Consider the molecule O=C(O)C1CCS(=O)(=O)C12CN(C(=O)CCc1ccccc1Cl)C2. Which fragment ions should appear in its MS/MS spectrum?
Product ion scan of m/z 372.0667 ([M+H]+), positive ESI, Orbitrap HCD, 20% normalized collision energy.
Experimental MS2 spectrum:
mz[139.031]=100
mz[206.048]=54
mz[167.026]=28
mz[372.066]=16
mz[170.027]=10
mz[188.038]=6
mz[171.011]=3
